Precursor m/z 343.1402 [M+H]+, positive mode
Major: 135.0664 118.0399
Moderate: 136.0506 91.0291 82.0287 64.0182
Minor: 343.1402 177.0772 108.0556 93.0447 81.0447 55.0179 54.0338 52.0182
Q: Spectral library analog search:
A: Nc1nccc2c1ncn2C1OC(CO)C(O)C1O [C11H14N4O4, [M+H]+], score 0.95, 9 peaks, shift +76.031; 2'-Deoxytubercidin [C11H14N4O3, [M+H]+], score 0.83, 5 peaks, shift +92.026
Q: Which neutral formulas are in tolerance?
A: C17H18N4O4 (+0.3 ppm), C17H26O3S2 (+1.7 ppm), C12H21F3N4O2S (-2.4 ppm); 34 CHNOPSFCl formulas within 5 ppm
Q: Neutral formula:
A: C17H18N4O4
Q: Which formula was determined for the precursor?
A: C17H19N4O4+
Q: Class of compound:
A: Nucleosides, nucleotides, and analogues / Pyrrolopyrimidine nucleosides and nucleotides
Q: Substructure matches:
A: alcohol; benzene ring; pyrimidine
Q: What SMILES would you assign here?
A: n1cnc2c(ccn2C2OC(C(O)c3ccccc3)C(O)C2O)c1N
Q: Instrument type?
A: Orbitrap ID-X, MSn scans merged into one pseudo-MS2
Q: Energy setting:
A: stepped or merged NCE 20/30/40/60
